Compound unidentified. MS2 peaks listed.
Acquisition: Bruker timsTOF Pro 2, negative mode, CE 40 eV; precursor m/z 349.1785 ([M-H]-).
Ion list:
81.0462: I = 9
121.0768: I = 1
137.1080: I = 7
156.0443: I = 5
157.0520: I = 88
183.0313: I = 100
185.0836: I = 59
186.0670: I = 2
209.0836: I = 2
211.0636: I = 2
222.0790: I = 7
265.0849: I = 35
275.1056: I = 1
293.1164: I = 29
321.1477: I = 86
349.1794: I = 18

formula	C19H22N6O
groups	amide; nitrile; benzene ring; imidazole; pyrazole
smiles	CCC(C)n1nc(C(=O)Nc2nc3cc(C#N)ccc3n2CC)cc1C
